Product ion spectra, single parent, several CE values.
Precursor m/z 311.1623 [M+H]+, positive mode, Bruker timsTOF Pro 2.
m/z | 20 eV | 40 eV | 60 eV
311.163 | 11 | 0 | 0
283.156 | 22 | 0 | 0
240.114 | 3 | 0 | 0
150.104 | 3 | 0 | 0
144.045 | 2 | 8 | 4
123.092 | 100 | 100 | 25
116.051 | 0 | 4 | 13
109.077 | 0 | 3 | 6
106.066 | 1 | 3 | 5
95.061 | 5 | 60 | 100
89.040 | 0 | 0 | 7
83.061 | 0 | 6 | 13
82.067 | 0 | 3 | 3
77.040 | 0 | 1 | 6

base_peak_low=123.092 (C7H11N2+); base_peak_high=95.061 (C5H7N2+)
fragments	123.092 C7H11N2+, 95.061 C5H7N2+, 83.061 C4H7N2+
formula	C16H18N6O
smiles	c1c(CC(C)NC(=O)c2cn(-c3ccccc3)nn2)n[nH]c1C
